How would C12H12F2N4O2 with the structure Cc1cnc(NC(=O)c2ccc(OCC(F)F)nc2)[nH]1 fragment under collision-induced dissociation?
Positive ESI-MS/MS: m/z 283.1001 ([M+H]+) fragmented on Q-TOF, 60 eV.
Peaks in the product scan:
94.0288:100[C5H4NO+] 122.0241:91[C6H4NO2+] 93.0210:73 158.0421:51[C7H6F2NO+] 118.0464:49 95.0128:45 83.0293:42 66.0340:37[C4H4N+] 65.0200:29[C2H3F2+] 92.0309:27 186.0366:26[C8H6F2NO2+] 107.0367:23 110.0398:18[C6H5FN+] 130.0466:14[C6H6F2N+] 79.0184:8[C5H3O+] 78.0344:8
